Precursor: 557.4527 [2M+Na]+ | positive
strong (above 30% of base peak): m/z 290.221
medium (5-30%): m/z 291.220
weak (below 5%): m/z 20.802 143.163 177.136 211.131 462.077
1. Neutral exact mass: 267.2311
2. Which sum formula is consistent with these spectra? C15H29N3O
3. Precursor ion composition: C30H58N6NaO2+
4. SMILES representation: C=C(C)CN1CCC(NC(=O)NCC(C)(C)C)CC1
5. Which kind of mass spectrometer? Bruker timsTOF Pro 2
6. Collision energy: 40 eV
7. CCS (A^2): 251.0
